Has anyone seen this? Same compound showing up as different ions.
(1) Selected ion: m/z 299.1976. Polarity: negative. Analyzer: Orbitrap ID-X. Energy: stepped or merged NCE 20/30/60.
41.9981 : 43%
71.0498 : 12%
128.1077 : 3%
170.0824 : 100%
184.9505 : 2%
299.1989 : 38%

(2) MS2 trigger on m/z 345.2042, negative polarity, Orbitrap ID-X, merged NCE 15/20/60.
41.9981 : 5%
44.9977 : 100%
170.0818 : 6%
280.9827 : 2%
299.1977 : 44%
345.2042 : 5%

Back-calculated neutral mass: 300.2049 from 299.1976 as [M-H]-, 300.2060 from 345.2042 as [M+HCOO]-.
{"formula": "C15H28N2O4", "fragments": "from the [M-H]- precursor, 170.0824 C8H12NO3-, 71.0498 C4H7O-, 41.9981 CNO-", "smiles": "OC1(CCNC(=O)N2CCOC(C(C)C)C2)CCOCC1"}
